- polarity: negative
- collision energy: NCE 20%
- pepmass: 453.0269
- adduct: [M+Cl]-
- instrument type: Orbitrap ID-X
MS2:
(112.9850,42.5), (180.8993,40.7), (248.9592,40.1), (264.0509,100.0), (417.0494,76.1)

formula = C17H15Cl2F3N4O
smiles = C1CN(c2ncc(C(F)(F)F)cc2Cl)CCN1C(=O)Nc1cccc(Cl)c1
name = 4-[3-CHLORO-5-(TRIFLUOROMETHYL)PYRIDIN-2-YL]-N-(3-CHLOROPHENYL)PIPERAZINE-1-CARBOXAMIDE
